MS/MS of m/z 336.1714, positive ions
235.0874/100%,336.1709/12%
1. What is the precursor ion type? [M+H]+
2. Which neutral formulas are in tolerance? C13H21N9S (+0.2 ppm), C17H22FN3O3 (-1.2 ppm), C11H23FN7O2P (+1.9 ppm), C20H21N3O2 (+2.2 ppm), C11H24F3N3O5 (-8.0 ppm); 37 CHNOPSFCl formulas within 10 ppm
3. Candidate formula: C20H21N3O2
4. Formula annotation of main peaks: 235.0874 C15H11N2O+
5. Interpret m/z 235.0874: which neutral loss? C5H11NO
6. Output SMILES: N#Cc1ccccc1CNc1ccccc1C(=O)N1CCCC1CO
7. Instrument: Bruker timsTOF Pro 2
8. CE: 20 eV
9. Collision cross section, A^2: 174.5
